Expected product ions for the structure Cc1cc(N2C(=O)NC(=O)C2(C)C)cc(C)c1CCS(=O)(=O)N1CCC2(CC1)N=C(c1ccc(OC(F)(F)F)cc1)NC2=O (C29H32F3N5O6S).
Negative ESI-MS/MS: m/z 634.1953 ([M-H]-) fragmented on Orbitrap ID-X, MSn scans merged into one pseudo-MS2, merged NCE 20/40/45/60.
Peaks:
{"MZ": [41.998,84.990,255.038,257.129,269.053,273.123,312.095,634.193],
 "rel_int": [27,9,4,3,11,21,100,48]}
